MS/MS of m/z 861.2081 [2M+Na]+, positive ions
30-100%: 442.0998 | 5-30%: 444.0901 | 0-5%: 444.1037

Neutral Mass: 419.1086
Formula: C18H21N5O3S2
Instrument: Bruker timsTOF Pro 2
Collision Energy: 20 eV
Ccs: 275.6
